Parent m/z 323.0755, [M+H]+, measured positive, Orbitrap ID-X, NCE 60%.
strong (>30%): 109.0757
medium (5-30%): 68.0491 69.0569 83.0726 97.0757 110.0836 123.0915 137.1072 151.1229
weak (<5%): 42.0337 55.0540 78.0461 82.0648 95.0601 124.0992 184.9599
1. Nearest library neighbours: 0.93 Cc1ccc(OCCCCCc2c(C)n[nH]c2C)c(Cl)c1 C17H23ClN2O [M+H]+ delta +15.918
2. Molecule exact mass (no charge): 322.0681
3. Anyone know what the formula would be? C15H19BrN2O
4. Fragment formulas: 137.1072 C8H13N2+; 123.0915 C7H11N2+; 109.0757 C6H9N2+
5. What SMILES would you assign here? Cc1n[nH]c(C)c1CCCCOc1ccc(Br)cc1
